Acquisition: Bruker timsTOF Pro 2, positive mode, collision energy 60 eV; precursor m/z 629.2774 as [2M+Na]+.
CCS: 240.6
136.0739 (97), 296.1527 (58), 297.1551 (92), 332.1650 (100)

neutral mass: 303.1444
formula: C13H17N7O2
smiles: CCCn1ncnc1Cn1cnc2c1c(=O)n(C)c(=O)n2C
